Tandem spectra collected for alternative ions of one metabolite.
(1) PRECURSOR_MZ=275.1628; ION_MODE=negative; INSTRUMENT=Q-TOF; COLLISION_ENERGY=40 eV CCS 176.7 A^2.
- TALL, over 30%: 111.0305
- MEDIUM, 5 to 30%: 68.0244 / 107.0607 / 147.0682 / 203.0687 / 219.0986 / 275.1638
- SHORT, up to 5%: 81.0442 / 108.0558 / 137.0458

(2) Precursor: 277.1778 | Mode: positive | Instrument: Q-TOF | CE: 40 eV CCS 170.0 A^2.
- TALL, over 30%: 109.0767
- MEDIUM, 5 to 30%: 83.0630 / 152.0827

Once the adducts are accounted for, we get 276.1701 from 275.1628 as [M-H]-, 276.1705 from 277.1778 as [M+H]+.
FORMULA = C13H20N6O
FRAGMENTS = from the [M-H]- precursor, 219.0986 C9H11N6O-; 203.0687 C8H7N6O-; 111.0305 C3H3N4O-; 107.0607 C6H7N2-; 68.0244 C2H2N3-
SMILES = Cc1nn(C(C)(C)C)cc1C(C)NC(=O)c1c[nH]nn1
